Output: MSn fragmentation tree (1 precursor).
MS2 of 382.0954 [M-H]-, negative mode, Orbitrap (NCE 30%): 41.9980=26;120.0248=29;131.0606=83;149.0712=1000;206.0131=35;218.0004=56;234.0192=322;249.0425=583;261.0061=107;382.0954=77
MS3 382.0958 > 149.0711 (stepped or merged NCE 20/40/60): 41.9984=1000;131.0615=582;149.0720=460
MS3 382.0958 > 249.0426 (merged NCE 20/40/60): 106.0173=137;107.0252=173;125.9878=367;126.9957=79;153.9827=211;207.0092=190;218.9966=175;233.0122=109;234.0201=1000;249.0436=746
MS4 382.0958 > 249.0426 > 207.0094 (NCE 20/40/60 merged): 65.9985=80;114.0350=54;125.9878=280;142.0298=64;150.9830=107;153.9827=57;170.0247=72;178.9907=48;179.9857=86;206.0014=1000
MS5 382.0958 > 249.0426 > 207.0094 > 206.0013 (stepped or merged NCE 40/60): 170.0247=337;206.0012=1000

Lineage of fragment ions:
C20H17ClN3O3- -(C12H8ClNO2)-> C8H9N2O-
C20H17ClN3O3- -(C8H7NO)-> C12H10ClN2O2- -(C2H4N)-> C10H6ClNO2- -(H)-> C10H5ClNO2-
Q: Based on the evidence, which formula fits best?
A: C20H18ClN3O3
Q: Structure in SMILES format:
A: COc1ccc(-c2ccc(C=NNC(=O)CNc3ccccc3)o2)cc1Cl
